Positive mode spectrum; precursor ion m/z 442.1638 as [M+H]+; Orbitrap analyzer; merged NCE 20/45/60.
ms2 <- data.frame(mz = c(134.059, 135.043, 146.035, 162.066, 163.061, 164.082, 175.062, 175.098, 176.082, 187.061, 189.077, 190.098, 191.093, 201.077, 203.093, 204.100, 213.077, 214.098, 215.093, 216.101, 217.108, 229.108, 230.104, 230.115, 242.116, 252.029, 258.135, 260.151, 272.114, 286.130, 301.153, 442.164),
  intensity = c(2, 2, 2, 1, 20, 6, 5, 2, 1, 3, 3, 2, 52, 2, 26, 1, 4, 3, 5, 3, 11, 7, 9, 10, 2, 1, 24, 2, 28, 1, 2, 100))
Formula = C22H24ClN5O3
Smiles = CCn1c(=O)c(N2CCN(C(=O)COc3ccc(Cl)cc3C)CC2)nc2ccncc21
Name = 2-{4-[2-(4-CHLORO-2-METHYLPHENOXY)ACETYL]PIPERAZIN-1-YL}-4-ETHYL-3H,4H-PYRIDO[3,4-B]PYRAZIN-3-ONE
